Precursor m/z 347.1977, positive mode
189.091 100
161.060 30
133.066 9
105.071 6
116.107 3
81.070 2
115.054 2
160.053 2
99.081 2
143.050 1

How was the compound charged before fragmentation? [M+H]+. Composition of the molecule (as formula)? C19H26N2O4. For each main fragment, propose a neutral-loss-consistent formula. 189.091 C12H13O2+; 161.060 C10H9O2+; 133.066 C9H9O+; 105.071 C8H9+. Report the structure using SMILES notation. c1(C(C)NC(=O)NC2CCOC(C)C2)cc2cccc(OCC)c2o1. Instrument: Bruker timsTOF Pro 2. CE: 40 eV. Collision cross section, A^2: 180.6.
